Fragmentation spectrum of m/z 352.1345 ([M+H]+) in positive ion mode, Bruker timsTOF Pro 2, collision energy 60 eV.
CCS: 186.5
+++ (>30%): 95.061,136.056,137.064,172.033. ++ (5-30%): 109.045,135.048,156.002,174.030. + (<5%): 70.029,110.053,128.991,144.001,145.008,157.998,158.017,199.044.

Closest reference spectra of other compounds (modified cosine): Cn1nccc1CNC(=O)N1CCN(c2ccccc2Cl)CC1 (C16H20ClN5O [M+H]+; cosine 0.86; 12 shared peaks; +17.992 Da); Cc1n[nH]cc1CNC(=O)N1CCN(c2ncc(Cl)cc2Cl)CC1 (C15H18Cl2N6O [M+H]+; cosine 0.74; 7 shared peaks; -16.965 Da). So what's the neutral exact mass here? 351.1262. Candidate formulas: C16H19ClFN5O (+2.9 ppm), C16H21N3O4S (+5.5 ppm), C10H24Cl2FN5O3 (+9.1 ppm); 75 CHNOPSFCl formulas within 10 ppm. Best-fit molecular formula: C16H19ClFN5O. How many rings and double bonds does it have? 9. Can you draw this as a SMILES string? Cc1cc(CNC(=O)N2CCN(c3ccc(F)cc3Cl)CC2)n[nH]1.
